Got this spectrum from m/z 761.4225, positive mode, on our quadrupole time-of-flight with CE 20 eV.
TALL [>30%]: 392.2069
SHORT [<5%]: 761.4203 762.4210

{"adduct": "[2M+Na]+", "neutral_mass": "369.2165", "formula": "C20H27N5O2", "precursor_ion": "C40H54N10NaO4+"}
